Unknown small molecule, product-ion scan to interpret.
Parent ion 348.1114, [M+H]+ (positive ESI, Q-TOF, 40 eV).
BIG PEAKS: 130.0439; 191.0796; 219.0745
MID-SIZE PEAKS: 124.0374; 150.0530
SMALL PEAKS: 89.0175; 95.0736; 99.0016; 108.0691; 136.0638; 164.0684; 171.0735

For [M+H]+ the neutral molecule weighs 348.1114 - 1.0073 = 347.1041.
Accurate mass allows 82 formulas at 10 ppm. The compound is C13H16F3N5OS (+3.9 ppm, 7 rings plus double bonds).
Explained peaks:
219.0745 C9H10F3N2O+, loss of C4H7N3S
191.0796 C8H10F3N2+, loss of C5H7N3OS
130.0439 C4H8N3S+, loss of C9H9F3N2O
Interpreted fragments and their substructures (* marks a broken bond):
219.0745 *C(=O)Cc1c(C)nn(CC(F)(F)F)c1C
191.0796 *Cc1c(C)nn(CC(F)(F)F)c1C
130.0439 *N(C)c1nnc(C)s1
The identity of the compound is Cc1nnc(N(C)C(=O)Cc2c(C)nn(CC(F)(F)F)c2C)s1, formula C13H16F3N5OS.
